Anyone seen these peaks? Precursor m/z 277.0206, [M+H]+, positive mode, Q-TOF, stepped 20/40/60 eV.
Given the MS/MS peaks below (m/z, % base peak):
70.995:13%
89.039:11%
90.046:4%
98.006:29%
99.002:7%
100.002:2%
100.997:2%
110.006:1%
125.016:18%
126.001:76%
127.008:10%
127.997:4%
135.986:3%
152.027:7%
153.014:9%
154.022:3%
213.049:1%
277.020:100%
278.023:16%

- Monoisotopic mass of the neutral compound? 276.0124
- Ion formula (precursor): C13H10ClN2OS+
- Annotate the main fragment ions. 125.016 C7H6Cl+, 89.039 C7H5+
- Assignment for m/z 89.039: C7H5+
- Assign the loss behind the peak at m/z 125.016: C6H4N2OS
- Substructure-indicative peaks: 125.016 = chlorobenzyl
- Candidate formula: C13H9ClN2OS
- Determine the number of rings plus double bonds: 10
- Substructure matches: benzene ring, thiophene, pyrimidine, aryl chloride
- Predicted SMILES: Cc1cc(Oc2ncnc3ccsc23)ccc1Cl
- Which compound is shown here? 4-(4-chloro-3-methylphenoxy)thieno[3,2-d]pyrimidine
